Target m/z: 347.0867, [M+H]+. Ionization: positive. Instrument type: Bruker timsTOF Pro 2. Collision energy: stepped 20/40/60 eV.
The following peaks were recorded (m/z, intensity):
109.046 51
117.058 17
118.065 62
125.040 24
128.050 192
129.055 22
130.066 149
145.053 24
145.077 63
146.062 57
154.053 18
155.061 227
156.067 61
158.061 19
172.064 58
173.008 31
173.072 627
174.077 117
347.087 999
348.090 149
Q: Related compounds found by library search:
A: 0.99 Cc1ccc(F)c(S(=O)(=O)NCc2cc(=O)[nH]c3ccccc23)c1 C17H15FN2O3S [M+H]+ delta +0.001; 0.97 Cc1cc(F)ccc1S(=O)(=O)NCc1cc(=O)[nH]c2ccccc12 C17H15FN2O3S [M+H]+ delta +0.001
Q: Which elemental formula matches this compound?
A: C17H15FN2O3S
Q: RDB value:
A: 11
Q: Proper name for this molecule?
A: 2-fluoro-4-methyl-N-[(2-oxo-1,2-dihydroquinolin-4-yl)methyl]benzene-1-sulfonamide
Q: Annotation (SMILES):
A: Cc1ccc(S(=O)(=O)NCc2cc(=O)[nH]c3ccccc23)c(F)c1
